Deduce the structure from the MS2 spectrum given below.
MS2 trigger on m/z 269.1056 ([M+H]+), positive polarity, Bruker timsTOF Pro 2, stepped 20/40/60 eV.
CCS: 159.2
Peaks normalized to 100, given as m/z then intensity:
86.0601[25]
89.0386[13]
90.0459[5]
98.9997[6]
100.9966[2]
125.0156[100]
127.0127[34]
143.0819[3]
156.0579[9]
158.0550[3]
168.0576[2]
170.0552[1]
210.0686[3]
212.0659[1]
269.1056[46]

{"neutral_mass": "268.0979", "precursor_ion": "C13H18ClN2O2+", "fragments": "156.0579 C8H11ClN+, 125.0156 C7H6Cl+, 90.0459 C7H6+, 89.0386 C7H5+, 86.0601 C4H8NO+", "diagnostic_ions": "125.0156 = chlorobenzyl", "formula": "C13H17ClN2O2", "rdbe": "6", "groups": "amide; secondary amine; benzene ring; morpholine; aryl chloride", "smiles": "C1NCCOC1C(=O)N(C)Cc1ccccc1Cl"}
